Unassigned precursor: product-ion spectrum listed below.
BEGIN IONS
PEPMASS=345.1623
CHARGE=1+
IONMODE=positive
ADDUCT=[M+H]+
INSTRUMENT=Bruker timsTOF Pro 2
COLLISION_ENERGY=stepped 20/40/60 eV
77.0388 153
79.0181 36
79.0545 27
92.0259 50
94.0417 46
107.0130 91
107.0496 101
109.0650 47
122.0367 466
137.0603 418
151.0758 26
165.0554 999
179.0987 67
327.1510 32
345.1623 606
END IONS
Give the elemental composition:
C19H21FN2O3
Annotation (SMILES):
COc1cc(OC)cc(C(=O)Nc2c(F)cccc2N2CCCC2)c1
